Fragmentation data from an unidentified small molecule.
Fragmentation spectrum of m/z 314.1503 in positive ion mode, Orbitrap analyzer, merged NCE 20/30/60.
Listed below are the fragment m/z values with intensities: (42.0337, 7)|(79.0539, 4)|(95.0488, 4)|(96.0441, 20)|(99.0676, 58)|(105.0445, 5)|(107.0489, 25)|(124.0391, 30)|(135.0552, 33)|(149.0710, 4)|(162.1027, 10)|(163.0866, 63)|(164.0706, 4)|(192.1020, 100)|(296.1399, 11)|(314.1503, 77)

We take [M+H]+, so the intact neutral weighs 314.1503 - 1.0073 = 313.1430 Da.
Candidate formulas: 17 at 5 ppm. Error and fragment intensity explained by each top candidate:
C10H19N9OS -1.0 ppm, 91%
C17H19N3O3 +1.2 ppm, 100%
C14H20FN3O4 -2.4 ppm, 100%
C11H20N7O2P +4.5 ppm, 97%
Tie-break: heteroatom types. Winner C17H19N3O3 (+1.2 ppm, RDBE 10); runner-up C14H20FN3O4 needs more element kinds.
Subformula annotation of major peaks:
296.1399 C17H18N3O2+, loss of water (H2O)
192.1020 C11H14NO2+, loss of C6H6N2O
163.0866 C9H11N2O+, loss of C8H9NO2
162.1027 C9H12N3+, loss of C8H8O3
135.0552 C7H7N2O+, loss of C10H13NO2
124.0391 C6H6NO2+, loss of C11H14N2O
107.0489 C7H7O+, loss of C10H13N3O2
99.0676 C5H9NO+, loss of C12H11N2O2
96.0441 C5H6NO+, loss of C12H14N2O2
Substructure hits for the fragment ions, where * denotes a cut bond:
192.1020 *CCCNC(=O)COc1ccccc1
163.0866 *CCCNC(=O)c1ccccn1
135.0552 *CNC(=O)c1ccccn1
107.0489 *COc1ccccc1
Answer: C17H19N3O3, O=C(COc1ccccc1)NCCCNC(=O)c1ccccn1
